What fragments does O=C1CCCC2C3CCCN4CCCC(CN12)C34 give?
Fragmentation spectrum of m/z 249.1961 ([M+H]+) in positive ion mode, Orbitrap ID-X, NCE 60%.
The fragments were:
{"mz_array": [70.0650, 84.0806, 96.0805, 98.0599, 110.0962, 112.0755, 122.0964, 136.1119, 138.1274, 148.1119, 150.1276, 152.1433, 176.1070, 190.1228, 247.1806, 249.1961], "intensity_array": [5, 7, 6, 9, 13, 14, 4, 6, 4, 49, 22, 5, 15, 5, 17, 100]}
